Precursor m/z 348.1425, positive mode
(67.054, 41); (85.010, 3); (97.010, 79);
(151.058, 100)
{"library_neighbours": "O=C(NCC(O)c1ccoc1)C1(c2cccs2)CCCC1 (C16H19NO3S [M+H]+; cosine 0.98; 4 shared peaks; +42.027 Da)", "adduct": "[M+H]+", "candidate_formulas": "C19H22FNO2S (-0.9 ppm), C11H26FN3O4S2 (+1.0 ppm), C13H22ClN5O4 (-2.3 ppm), C13H25Cl2F2N3O (+2.7 ppm); 31 CHNOPSFCl formulas within 5 ppm", "formula": "C19H22FNO2S", "fragments": "151.058 C9H11S+, 97.010 C5H5S+, 85.010 C4H5S+, 67.054 C5H7+", "groups": "amide; methoxy; benzene ring; thiophene; aryl fluoride", "smiles": "COC(CNC(=O)C1(c2cccs2)CCCC1)c1cccc(F)c1", "instrument": "Orbitrap ID-X", "collision_energy": "60% (normalized)"}
